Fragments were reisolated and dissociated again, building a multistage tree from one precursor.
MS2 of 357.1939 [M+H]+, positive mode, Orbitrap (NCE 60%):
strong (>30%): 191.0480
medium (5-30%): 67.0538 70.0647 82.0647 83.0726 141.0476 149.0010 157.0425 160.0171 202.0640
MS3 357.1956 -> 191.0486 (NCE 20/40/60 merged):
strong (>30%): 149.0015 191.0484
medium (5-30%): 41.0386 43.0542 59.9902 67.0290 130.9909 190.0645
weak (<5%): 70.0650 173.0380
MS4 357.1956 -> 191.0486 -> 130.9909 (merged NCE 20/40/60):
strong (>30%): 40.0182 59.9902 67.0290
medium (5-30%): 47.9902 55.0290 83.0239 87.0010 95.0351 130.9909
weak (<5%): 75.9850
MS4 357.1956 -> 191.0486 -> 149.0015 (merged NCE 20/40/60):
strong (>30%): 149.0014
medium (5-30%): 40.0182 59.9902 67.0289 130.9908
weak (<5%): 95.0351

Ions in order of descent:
C16H29N4O3S+ -(C10H18N2)-> C6H11N2O3S+ -(C3H8O)-> C3H3N2O2S+
C16H29N4O3S+ -(C10H18N2)-> C6H11N2O3S+ -(C3H6)-> C3H5N2O3S+
FORMULA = C16H28N4O3S
CLASS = Piperidines / Piperidinecarboxylic acids and derivatives
NAME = N-(BUTAN-2-YL)-1-{[1-(PROPAN-2-YL)-1H-IMIDAZOL-4-YL]SULFONYL}PIPERIDINE-4-CARBOXAMIDE
SMILES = CCC(C)NC(=O)C1CCN(S(=O)(=O)c2cn(C(C)C)cn2)CC1
